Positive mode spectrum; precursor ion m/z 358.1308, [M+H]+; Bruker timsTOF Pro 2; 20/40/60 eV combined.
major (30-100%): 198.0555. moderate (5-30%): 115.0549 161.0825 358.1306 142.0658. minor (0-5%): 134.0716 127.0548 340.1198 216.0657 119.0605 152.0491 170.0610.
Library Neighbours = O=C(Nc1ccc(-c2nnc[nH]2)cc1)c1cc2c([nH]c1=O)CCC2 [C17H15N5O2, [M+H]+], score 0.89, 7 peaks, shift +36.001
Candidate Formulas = C20H15N5O2 (+2.7 ppm), C10H21F2N7OS2 (+5.1 ppm), C15H13F2N9 (-7.5 ppm); 70 CHNOPSFCl formulas within 10 ppm
Formula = C20H15N5O2
Fragments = 198.0555 C12H8NO2+, 161.0825 C8H9N4+, 142.0658 C10H8N+
Groups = amide, benzene ring, pyridine
Smiles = C(=O)(Nc1ccc(-c2nnc[nH]2)cc1)c1ccc(-c2ccccc2)[nH]c1=O
